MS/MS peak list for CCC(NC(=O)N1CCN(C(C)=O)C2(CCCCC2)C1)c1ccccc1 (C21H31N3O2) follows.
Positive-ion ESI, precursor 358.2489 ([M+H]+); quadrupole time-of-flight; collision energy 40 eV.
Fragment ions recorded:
dominant (30-100%): [86.061]
intermediate (5-30%): [197.165 181.134 180.139 112.113 99.056 95.086 91.055 87.057]
minor (0-5%): [164.108 129.066 119.086]
